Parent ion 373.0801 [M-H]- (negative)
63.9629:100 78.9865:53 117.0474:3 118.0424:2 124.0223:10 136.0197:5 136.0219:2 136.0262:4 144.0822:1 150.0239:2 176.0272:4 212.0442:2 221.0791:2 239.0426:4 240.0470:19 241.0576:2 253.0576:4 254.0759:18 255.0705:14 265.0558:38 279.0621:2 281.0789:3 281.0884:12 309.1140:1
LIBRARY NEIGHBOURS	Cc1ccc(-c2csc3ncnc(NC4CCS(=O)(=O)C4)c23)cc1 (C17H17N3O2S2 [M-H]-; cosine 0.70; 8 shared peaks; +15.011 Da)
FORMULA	C17H18N4O2S2
FRAGMENTS	265.0558 C14H9N4S-; 255.0705 C13H11N4S-; 254.0759 C14H12N3S-; 176.0272 C8H6N3S-; 78.9865 CH3O2S-; 63.9629 O2S-
GROUPS	sulfone; pyridine; thiophene; pyrimidine
SMILES	Cc1sc2nc(-c3cccnc3)nc(NC3CCS(=O)(=O)C3)c2c1C
NAME	3-{[5,6-dimethyl-2-(pyridin-3-yl)thieno[2,3-d]pyrimidin-4-yl]amino}-1lambda6-thiolane-1,1-dione
INSTRUMENT	Bruker timsTOF Pro 2
COLLISION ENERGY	60 eV
CCS	191.0
